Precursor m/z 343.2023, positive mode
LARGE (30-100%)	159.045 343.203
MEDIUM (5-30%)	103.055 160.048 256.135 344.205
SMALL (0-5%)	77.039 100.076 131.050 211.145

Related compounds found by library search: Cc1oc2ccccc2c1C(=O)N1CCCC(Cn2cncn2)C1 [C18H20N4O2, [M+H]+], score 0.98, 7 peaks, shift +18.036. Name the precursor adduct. [M+H]+. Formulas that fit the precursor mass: C20H26N2O3 (+2.0 ppm), C19H31ClO3 (-3.4 ppm), C18H23FN6 (-5.3 ppm), C15H26F4N2O2 (+5.8 ppm), C20H26F4 (-6.0 ppm); 40 CHNOPSFCl formulas within 10 ppm. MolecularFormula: C20H26N2O3. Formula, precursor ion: C20H27N2O3+. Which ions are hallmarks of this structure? 77.039 = phenyl. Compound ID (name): 4-{[(3R)-1-(2-methyl-1-benzofuran-3-carbonyl)piperidin-3-yl]methyl}morpholine. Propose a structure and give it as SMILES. N1(CC2CCCN(C(=O)c3c(C)oc4ccccc34)C2)CCOCC1. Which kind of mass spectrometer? Bruker timsTOF Pro 2. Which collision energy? 20/40/60 eV combined. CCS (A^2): 180.2.
